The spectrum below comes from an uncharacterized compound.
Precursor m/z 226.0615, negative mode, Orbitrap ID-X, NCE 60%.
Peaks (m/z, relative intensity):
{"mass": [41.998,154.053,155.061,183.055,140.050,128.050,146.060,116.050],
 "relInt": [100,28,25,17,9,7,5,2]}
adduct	[M-H]-
formula	C12H9N3O2
smiles	O=c1[nH]c(O)c(C=C2C=Nc3ccccc32)[nH]1
name	5-[(1H-indol-3-yl)methylidene]imidazolidine-2,4-dione
